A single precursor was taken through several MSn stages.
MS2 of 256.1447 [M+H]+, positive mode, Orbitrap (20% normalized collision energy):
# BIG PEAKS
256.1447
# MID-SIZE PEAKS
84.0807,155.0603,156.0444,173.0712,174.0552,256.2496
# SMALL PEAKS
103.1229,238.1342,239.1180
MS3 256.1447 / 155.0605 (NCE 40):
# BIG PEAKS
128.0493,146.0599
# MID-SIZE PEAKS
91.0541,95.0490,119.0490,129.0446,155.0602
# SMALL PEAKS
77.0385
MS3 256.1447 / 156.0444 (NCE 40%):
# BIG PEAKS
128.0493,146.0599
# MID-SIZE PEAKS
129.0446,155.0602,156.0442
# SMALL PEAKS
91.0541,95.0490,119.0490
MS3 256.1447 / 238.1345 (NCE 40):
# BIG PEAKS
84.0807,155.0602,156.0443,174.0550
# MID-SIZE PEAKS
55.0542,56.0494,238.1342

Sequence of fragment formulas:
C15H18N3O+, minus C5H11NO gives C10H7N2+
C15H18N3O+, minus C5H12N2 gives C10H6NO+
C15H18N3O+, minus H2O gives C15H16N3+
1. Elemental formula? C15H17N3O
2. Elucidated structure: O=C(NC1CCNCC1)c1cccc2cccnc12
